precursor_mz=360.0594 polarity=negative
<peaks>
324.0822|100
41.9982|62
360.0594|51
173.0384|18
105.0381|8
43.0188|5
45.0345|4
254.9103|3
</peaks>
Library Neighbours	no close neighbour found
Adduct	[M+Cl]-
Candidate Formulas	C14H16FN3O3S (+1.1 ppm), C17H12F5N (+3.1 ppm), C11H14F3N3O5 (+4.4 ppm); 34 CHNOPSFCl formulas within 5 ppm
Formula	C14H16FN3O3S
Fragments	324.0822 C14H15FN3O3S-, 105.0381 C4H9OS-, 45.0345 C2H5O-, 43.0188 C2H3O-, 41.9982 CNO-
Neutral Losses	ClH (hydrogen chloride) to 324.0822
Diagnostic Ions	41.9982 = cyanate
Smiles	o1c(CNC(=O)c2ccc(F)cc2)nnc1SCCOCC
Instrument	Orbitrap ID-X, MSn scans merged into one pseudo-MS2
Collision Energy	merged NCE 15/20/40/60
